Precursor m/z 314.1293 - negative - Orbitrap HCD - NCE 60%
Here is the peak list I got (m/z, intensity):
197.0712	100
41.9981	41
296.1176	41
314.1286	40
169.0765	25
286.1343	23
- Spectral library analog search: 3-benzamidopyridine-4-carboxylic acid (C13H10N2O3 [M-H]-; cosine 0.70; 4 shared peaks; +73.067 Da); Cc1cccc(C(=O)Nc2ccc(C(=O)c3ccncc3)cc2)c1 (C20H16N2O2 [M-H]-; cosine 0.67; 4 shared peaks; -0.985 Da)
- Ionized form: [M-H]-
- Which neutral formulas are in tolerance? C20H17N3O (-1.9 ppm), C15H17F4N3 (+2.3 ppm), C9H22FN5O4S (-3.4 ppm); 16 CHNOPSFCl formulas within 5 ppm
- Deduce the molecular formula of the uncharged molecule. C20H17N3O
- Peaks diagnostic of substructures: 41.9981 = cyanate
- Predicted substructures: benzene ring; pyridine; imidazole
- Annotation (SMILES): Cc1cc(C)c2[nH]c(=O)c(-c3[nH]cnc3-c3ccccc3)cc2c1
- Assigned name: DIPQUO
